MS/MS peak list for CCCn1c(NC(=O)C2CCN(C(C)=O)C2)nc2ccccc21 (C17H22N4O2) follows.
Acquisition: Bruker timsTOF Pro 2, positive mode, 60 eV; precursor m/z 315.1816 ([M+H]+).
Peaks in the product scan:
30-100% | 134.0721
5-30% | 92.0498 98.0604 119.0609 133.0641 146.0722 160.0514 176.1190
